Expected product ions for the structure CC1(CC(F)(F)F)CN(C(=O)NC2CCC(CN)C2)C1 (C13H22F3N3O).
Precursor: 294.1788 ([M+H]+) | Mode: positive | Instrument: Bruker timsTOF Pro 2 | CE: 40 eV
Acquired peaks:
197.0902 33
180.0630 5
154.0846 100
141.1029 8
137.0582 6
124.0763 6
117.0516 16
112.0375 4
98.0970 5
97.0455 12
81.0707 32
79.0553 9
CCS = 172.6
